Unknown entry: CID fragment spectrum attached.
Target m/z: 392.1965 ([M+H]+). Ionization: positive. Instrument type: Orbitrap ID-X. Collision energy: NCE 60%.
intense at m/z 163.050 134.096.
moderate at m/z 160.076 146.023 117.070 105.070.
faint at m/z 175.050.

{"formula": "C23H25N3O3", "smiles": "O=C(CCCCCn1c(=O)[nH]c2ccccc2c1=O)N1CCc2ccccc2C1"}
